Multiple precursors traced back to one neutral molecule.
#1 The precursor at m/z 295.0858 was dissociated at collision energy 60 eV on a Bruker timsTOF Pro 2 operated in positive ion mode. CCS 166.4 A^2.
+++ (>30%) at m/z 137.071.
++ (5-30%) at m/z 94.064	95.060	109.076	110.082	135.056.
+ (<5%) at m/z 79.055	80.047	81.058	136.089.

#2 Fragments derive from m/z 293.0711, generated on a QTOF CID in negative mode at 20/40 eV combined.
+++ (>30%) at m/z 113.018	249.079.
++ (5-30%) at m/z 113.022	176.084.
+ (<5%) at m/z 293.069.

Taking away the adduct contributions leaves 294.0785 from 295.0858 as [M+H]+; 294.0784 from 293.0711 as [M-H]-.
1. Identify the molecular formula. C12H14N4O3S
2. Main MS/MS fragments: from the [M-H]- precursor, 249.079 C11H13N4OS-, 113.018 C4H5N2S-
3. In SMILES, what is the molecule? Cc1nn(C)c(C)c1C(=O)NCc1nc(C(=O)O)cs1
